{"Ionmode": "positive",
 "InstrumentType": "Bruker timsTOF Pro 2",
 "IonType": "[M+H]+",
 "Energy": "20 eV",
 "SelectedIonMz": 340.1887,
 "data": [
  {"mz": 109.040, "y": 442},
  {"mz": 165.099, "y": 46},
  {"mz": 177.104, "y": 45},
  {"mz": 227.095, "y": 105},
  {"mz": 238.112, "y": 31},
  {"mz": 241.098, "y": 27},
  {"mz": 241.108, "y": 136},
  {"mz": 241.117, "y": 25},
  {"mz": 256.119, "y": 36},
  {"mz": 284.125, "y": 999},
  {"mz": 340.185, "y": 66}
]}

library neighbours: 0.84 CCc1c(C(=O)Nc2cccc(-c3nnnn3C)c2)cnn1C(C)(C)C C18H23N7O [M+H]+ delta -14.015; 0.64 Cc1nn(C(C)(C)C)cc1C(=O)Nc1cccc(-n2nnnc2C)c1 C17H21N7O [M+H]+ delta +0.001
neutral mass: 339.1808
formula: C17H21N7O
precursor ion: C17H22N7O+
smiles: C(=O)(Nc1cccc(-c2nnnn2C)c1)c1cc(C)n(C(C)(C)C)n1
